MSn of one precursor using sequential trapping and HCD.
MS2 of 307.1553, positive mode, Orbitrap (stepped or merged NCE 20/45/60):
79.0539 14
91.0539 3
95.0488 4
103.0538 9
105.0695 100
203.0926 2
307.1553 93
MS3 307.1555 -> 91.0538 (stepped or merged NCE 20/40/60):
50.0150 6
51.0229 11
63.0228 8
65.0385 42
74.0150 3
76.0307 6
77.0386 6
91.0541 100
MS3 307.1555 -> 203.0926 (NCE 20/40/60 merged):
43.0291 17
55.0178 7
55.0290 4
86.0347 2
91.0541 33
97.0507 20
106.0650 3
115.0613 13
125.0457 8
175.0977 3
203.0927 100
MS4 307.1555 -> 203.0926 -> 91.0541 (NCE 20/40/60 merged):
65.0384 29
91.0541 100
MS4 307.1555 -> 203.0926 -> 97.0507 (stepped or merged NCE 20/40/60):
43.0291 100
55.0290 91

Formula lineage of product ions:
C18H19N4O+ -(C11H12N4O)-> C7H7+
C18H19N4O+ -(C8H8)-> C10H11N4O+ -(C3H4N4O)-> C7H7+
C18H19N4O+ -(C8H8)-> C10H11N4O+ -(C7H6O)-> C3H5N4+
1. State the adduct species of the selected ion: [M+H]+
2. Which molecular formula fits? C18H18N4O
3. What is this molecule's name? 6-benzyl-3-(phenethylamino)-1,2,4-triazin-5(4H)-one
4. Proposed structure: O=c1nc(NCCc2ccccc2)[nH]nc1Cc1ccccc1
